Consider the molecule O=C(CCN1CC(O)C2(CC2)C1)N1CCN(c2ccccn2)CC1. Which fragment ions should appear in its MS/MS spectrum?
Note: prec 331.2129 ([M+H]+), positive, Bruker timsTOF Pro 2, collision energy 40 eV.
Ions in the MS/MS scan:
peak 79.055 / 6.5; peak 81.071 / 3.6; peak 96.081 / 16.4
peak 108.081 / 11.3; peak 126.092 / 100.0; peak 147.092 / 6.8
peak 164.119 / 3.7; peak 218.130 / 4.7
CCS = 185.1
